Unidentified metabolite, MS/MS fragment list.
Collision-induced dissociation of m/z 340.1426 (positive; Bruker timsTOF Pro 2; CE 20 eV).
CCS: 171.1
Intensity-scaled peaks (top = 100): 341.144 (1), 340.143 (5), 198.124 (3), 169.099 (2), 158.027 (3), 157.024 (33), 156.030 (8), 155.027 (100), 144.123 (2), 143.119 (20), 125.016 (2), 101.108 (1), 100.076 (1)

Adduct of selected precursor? [M+H]+
What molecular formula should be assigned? C16H22ClN3O3
Annotated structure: COc1cc(Cl)ccc1CNC(=O)N1CCCN(C(C)=O)CC1
